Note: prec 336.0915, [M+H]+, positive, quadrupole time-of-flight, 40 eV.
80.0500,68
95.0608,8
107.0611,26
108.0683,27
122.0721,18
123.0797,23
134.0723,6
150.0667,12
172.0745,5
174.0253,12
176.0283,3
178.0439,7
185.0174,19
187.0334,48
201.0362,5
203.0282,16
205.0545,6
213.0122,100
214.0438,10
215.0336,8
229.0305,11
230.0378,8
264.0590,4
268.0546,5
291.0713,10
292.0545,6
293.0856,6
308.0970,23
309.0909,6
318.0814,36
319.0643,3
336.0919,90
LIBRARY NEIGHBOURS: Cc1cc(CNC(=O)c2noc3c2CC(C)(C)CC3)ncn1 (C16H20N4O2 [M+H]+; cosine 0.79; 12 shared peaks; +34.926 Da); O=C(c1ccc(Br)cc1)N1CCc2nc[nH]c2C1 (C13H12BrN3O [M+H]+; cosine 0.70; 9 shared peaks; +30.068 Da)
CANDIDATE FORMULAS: C17H13N5OS (+0.4 ppm), C13H16ClF2N3O3 (-1.8 ppm), C11H21ClF2NO4P (-6.7 ppm), C12H21Cl2F2NO3 (-7.3 ppm); 78 CHNOPSFCl formulas within 10 ppm
FORMULA: C17H13N5OS
NEUTRAL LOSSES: H2O (water) to 318.0814; CO (carbon monoxide) to 308.0970
GROUPS: benzene ring; pyrimidine
SMILES: Cc1cc(Cn2cnc3c(-c4ccccc4)nsc3c2=O)ncn1
